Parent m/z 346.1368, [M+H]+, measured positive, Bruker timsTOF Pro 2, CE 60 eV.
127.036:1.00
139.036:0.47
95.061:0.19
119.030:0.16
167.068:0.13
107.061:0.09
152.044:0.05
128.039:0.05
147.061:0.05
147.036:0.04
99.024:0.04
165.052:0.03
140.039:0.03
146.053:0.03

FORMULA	C18H17F2N3O2
FRAGMENTS	167.068 C10H9F2+; 139.036 C8H5F2+; 127.036 C7H5F2+; 119.030 C8H4F+; 95.061 C5H7N2+
RDBE	11
GROUPS	amide; benzene ring; pyridine; aryl fluoride
SMILES	O=C(CNC(=O)C1(c2ccc(F)cc2F)CCC1)Nc1cccnc1
